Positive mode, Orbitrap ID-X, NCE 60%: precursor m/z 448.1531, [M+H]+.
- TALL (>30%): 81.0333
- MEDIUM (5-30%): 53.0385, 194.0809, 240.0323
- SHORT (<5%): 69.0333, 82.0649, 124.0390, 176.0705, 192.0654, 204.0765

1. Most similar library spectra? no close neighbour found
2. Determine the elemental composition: C21H25N3O6S
3. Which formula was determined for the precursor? C21H26N3O6S+
4. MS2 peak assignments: 240.0323 C10H10NO4S+, 81.0333 C5H5O+, 53.0385 C4H5+
5. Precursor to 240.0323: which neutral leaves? C11H16N2O2
6. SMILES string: CCC1Oc2ccc(S(=O)(=O)N3CCC(C(=O)NCc4ccco4)CC3)cc2NC1=O
7. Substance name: 1-[(2-ETHYL-3-OXO-3,4-DIHYDRO-2H-1,4-BENZOXAZIN-6-YL)SULFONYL]-N-[(FURAN-2-YL)METHYL]PIPERIDINE-4-CARBOXAMIDE
